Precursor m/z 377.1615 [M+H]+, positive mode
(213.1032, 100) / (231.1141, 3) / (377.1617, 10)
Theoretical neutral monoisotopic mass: 376.1535
Provide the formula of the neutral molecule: C21H20N4O3
Structure, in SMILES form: Cc1cc(C)cc(-n2nc(C(=O)Nc3ccc4c(c3)OCC(=O)N4)cc2C)c1
Which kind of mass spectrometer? Bruker timsTOF Pro 2
Energy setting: 20 eV
Collision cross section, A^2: 204.2
